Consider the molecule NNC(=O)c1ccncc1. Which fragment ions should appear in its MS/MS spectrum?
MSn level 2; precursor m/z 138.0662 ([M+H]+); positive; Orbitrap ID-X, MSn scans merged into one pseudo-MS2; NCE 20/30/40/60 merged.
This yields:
low (<5%):
51.0228 / 42.0338 / 56.0494 / 52.0306
mid (5-30%):
138.0658 [C6H8N3O+] / 79.0414 [C5H5N+] / 93.0446 [C5H5N2+] / 66.0337 / 78.0337 [C5H4N+]
high (>30%):
121.0394 [C6H5N2O+]
